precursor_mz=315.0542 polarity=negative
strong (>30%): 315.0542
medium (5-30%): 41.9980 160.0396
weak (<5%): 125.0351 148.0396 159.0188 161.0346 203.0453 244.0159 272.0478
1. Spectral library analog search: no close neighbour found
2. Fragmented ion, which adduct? [M-H]-
3. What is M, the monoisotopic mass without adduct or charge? 316.0615
4. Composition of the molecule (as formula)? C16H13ClN2O3
5. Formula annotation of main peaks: 272.0478 C15H11ClNO2-; 41.9980 CNO-
6. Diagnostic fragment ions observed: 41.9980 = cyanate
7. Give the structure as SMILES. O=C(Nc1ccc2c(c1)C(=O)NCCO2)c1cccc(Cl)c1
8. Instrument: Orbitrap ID-X
9. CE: NCE 20/45/60 merged
